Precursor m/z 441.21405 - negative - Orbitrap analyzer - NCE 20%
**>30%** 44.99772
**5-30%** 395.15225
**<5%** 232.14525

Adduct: [M+HCOO]-. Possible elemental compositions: C18H33FO8 (-0.3 ppm), C14H29F5N4O3 (-0.3 ppm), C22H28N4O3 (-0.7 ppm), C20H33N2O4P (-4.9 ppm); 32 CHNOPSFCl formulas within 5 ppm. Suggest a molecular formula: C22H28N4O3. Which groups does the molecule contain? methoxy; urea; benzene ring; piperazine. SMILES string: COc1cccc(CNC(=O)N2CCN(C(=O)N(C)Cc3ccccc3)CC2)c1.
